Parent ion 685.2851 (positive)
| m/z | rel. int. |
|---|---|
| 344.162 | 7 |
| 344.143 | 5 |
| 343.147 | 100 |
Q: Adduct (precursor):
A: [2M+H]+
Q: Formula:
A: C19H19FN2O3
Q: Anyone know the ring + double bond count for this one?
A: 11
Q: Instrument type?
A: Bruker timsTOF Pro 2
Q: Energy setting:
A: 20 eV
Q: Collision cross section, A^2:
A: 262.9
